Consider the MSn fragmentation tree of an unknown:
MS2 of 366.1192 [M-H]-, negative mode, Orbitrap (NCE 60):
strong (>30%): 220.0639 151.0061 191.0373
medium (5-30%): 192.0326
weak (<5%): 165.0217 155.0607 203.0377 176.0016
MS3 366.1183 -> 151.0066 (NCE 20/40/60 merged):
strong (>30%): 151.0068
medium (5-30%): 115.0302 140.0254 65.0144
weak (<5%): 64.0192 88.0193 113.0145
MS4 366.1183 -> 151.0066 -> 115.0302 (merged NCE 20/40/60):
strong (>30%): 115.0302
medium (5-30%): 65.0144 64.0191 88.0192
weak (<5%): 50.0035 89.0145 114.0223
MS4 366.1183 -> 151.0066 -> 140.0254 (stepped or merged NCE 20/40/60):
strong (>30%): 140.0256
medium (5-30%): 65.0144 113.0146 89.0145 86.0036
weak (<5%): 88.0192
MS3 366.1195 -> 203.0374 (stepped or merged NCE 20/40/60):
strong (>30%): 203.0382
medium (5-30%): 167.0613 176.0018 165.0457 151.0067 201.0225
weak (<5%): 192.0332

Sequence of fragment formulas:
C18H19ClF2N3O- -(C11H15F2NO)-> C7H4ClN2- -(ClH)-> C7H3N2-
C18H19ClF2N3O- -(C7H11F2NO)-> C11H8ClN2-
FORMULA: C18H20ClF2N3O
SMILES: O=C(C1CCC(F)(F)CC1)N1CCCC1c1nc2ccc(Cl)cc2[nH]1
